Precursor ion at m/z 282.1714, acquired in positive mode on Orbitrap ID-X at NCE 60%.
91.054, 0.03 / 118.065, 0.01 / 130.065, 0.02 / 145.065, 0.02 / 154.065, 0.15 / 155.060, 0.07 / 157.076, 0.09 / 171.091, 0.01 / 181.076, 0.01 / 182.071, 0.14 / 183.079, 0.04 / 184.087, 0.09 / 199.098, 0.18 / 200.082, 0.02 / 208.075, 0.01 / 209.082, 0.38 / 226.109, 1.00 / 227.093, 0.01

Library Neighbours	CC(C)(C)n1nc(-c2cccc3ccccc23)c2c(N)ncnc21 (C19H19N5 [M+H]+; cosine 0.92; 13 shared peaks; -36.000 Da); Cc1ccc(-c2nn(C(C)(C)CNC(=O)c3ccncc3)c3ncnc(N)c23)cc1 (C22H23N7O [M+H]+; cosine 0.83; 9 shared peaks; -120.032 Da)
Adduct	[M+H]+
Formula	C16H19N5
Rdbe	10
Class	Organoheterocyclic compounds > Azoles > Pyrazoles
Groups	benzene ring, pyrazole, pyrimidine
Smiles	Cc1ccc(-c2nn(C(C)(C)C)c3ncnc(N)c23)cc1
